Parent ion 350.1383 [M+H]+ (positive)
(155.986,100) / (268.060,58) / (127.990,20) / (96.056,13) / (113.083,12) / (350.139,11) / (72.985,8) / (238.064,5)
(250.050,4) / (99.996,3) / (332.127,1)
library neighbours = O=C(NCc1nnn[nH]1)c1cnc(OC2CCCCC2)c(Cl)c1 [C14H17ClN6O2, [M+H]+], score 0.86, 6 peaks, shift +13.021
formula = C16H20ClN5O2
precursor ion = C16H21ClN5O2+
smiles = Cn1cnc(CNC(=O)c2cnc(OC3CCCCC3)c(Cl)c2)n1
instrument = Bruker timsTOF Pro 2
collision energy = 20/40/60 eV combined
ccs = 194.5
